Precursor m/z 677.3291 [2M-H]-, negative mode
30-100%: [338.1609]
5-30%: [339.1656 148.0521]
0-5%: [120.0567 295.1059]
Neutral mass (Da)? 339.1695
Q: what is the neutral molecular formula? C18H21N5O2
Formula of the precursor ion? C36H41N10O4-
Major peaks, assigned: 338.1609 C18H20N5O2-; 148.0521 C7H6N3O-
What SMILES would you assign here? CC(C)Nc1cccc(C(=O)NCCc2nnc(-c3ccco3)[nH]2)c1
Common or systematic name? N-{2-[5-(furan-2-yl)-4H-1,2,4-triazol-3-yl]ethyl}-3-[(propan-2-yl)amino]benzamide
Instrument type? Bruker timsTOF Pro 2
Collision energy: 60 eV
CCS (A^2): 244.8
